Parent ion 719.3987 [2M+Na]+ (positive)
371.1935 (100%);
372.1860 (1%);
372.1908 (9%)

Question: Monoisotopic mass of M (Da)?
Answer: 348.2049
Question: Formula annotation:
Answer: C19H28N2O4
Question: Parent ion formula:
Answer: C38H56N4NaO8+
Question: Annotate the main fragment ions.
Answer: 371.1935 C19H28N2NaO4+
Question: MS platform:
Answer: Bruker timsTOF Pro 2
Question: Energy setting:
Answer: 40 eV
Question: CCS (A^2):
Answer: 273.6
